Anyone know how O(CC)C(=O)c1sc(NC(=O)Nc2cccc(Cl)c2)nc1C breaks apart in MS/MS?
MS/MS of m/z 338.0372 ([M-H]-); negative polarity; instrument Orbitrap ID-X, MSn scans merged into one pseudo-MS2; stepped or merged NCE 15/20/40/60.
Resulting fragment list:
mz  abundance  assignment
58.996  2
65.014  2
83.991  3
97.971  5
111.002  58  C4H3N2S-
138.997  100  C5H3N2OS-
144.012  2  C5H6NO2S-
185.038  64
338.036  5  C14H13ClN3O3S-
